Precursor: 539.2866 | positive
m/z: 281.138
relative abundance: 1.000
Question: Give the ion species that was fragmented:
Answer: [2M+Na]+
Question: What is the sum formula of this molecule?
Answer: C14H18N4O
Question: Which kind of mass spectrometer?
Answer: Bruker timsTOF Pro 2
Question: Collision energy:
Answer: 20 eV
Question: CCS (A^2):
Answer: 239.6
